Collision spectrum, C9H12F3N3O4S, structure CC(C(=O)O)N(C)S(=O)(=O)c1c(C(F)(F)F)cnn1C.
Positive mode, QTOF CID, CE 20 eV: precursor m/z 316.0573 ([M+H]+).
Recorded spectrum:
strong (>30%): 270.052 [C8H11F3N3O2S+] 316.058 [C9H13F3N3O4S+]
medium (5-30%): 212.994 [C5H4F3N2O2S+]
weak (<5%): 228.044 230.040 248.051 268.057 [C8H12F2N3O3S+]
